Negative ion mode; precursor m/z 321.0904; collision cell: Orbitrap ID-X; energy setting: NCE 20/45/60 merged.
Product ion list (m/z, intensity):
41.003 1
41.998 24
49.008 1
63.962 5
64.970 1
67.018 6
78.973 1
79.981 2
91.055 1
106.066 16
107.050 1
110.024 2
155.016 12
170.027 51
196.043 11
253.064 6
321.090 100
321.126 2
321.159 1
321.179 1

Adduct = [M-H]-
Neutral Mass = 322.0987
Precursor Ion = C15H17N2O4S-
Fragments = 196.043 C9H10NO2S-, 170.027 C7H8NO2S-, 155.016 C7H7O2S-, 106.066 C7H8N-, 41.998 CNO-
Diagnostic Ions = 41.998 = cyanate
Formula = C15H18N2O4S
Rdbe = 8
Groups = amide, sulfonamide, benzene ring, furan
Smiles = Cc1ccc(S(=O)(=O)NCCCNC(=O)c2ccco2)cc1
Name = N-(3-{[(4-methylphenyl)sulfonyl]amino}propyl)-2-furamide
